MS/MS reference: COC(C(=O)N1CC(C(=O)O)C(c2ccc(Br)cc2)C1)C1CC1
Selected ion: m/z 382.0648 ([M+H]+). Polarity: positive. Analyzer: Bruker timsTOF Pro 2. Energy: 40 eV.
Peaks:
MAJOR: 128.063 | MODERATE: 249.986, 234.975, 350.038, 184.960, 322.044, 168.965, 252.003
Collision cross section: 181.6
